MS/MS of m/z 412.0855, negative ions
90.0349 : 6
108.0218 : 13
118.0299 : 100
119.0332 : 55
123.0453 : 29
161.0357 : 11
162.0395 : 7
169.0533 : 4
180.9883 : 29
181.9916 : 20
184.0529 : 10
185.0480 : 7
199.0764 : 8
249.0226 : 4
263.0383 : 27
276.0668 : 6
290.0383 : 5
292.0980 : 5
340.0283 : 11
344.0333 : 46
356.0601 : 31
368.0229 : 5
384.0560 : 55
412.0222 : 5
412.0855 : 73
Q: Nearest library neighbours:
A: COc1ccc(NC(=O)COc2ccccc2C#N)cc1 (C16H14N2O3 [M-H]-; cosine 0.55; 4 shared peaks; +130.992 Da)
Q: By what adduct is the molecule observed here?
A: [M-H]-
Q: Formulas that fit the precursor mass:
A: C14H13F6N5O3 (+1.3 ppm), C21H19NO6S (-1.3 ppm), C14H21F6NO2S2 (+2.4 ppm), C12H19N3O13 (+2.4 ppm); 109 CHNOPSFCl formulas within 5 ppm
Q: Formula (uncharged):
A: C21H19NO6S
Q: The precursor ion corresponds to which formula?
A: C21H18NO6S-
Q: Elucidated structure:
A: COc1ccccc1Oc1ccc(S(=O)(=O)Nc2ccc3c(c2)OCCO3)cc1
Q: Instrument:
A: Orbitrap ID-X, MSn scans merged into one pseudo-MS2
Q: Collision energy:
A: merged NCE 20/40/45/60
